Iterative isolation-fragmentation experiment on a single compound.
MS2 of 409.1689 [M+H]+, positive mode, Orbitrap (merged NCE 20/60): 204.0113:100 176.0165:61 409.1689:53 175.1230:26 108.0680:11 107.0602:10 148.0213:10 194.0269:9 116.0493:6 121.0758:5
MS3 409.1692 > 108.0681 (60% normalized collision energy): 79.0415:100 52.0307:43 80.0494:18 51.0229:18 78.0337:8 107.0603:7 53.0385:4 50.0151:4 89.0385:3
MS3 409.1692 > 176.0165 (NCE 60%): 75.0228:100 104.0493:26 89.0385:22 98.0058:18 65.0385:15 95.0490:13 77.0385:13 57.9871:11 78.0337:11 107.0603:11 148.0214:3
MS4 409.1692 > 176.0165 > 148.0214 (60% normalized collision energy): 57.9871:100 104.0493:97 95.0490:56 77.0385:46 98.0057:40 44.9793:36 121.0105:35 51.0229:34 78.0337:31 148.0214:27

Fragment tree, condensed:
C22H25N4O2S+ -(C16H17N2O2S)-> C6H8N2+
C22H25N4O2S+ -(C13H19N3O)-> C9H6NOS+ -(CO)-> C8H6NS+
Formula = C22H24N4O2S
Smiles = CN(CC1CCN(c2ccncc2)CC1)C(=O)c1cccc(Oc2nccs2)c1
